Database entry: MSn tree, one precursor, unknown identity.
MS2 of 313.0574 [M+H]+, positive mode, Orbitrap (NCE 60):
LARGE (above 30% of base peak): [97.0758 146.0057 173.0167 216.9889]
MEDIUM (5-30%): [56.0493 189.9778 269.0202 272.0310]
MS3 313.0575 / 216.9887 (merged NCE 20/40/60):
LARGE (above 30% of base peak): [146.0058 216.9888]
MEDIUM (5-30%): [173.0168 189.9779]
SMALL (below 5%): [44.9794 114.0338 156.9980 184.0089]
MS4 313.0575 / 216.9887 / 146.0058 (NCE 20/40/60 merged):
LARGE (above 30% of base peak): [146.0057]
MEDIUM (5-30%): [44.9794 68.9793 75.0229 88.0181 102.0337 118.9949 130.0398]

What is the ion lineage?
C15H13N4S2+, minus C5H8N2 gives C10H5N2S2+
Molecular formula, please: C15H12N4S2. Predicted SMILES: Cc1cc(C)n(-c2ncnc3scc(-c4cccs4)c23)n1.
